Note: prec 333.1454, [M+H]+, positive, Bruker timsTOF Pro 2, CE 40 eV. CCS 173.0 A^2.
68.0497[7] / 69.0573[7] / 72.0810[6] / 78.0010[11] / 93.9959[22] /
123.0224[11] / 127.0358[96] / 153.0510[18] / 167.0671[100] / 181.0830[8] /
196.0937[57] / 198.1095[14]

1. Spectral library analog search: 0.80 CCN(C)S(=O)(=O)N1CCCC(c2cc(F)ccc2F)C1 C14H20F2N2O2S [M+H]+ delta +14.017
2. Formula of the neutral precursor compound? C15H22F2N2O2S
3. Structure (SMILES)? O=S(=O)(N1CCCC(c2cc(F)ccc2F)C1)N(C)C(C)C
